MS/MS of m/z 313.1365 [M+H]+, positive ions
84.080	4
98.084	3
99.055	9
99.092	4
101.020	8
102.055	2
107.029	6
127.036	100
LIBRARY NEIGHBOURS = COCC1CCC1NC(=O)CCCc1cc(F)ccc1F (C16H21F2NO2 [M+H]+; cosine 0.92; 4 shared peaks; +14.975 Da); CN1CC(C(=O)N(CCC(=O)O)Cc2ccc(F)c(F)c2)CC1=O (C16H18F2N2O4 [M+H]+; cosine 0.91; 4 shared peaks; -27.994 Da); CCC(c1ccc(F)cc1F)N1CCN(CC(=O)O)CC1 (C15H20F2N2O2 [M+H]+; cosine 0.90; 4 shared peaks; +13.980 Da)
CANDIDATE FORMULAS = C15H18F2N2O3 (+2.2 ppm), C20H21ClO (+3.6 ppm), C10H18F6N2O2 (+6.3 ppm), C9H21ClN6O4 (-6.6 ppm), C21H16N2O (+9.5 ppm); 40 CHNOPSFCl formulas within 10 ppm
FORMULA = C15H18F2N2O3
FRAGMENTS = 127.036 C7H5F2+, 107.029 C7H4F+, 99.092 C5H11N2+, 99.055 C4H7N2O+, 84.080 C5H10N+
SMILES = COC(=O)N1CCCN(C(=O)Cc2cc(F)ccc2F)CC1
INSTRUMENT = Bruker timsTOF Pro 2
COLLISION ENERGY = 60 eV
CCS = 163.3
